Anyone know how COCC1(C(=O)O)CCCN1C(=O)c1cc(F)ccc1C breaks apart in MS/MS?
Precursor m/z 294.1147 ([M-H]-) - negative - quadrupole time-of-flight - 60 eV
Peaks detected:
mz,intensity,formula
109.046,100,C7H6F-
89.039,26,C7H5-
95.032,23,C6H4F-
200.050,12,
162.038,12,C9H5FNO-
160.053,11,
190.069,10,C11H9FNO-
176.052,10,C10H7FNO-
121.045,10,
160.059,9,C10H7FN-
133.047,8,
135.027,8,C8H4FO-
199.042,6,
213.059,6,
201.059,5,
CCS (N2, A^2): 164.0
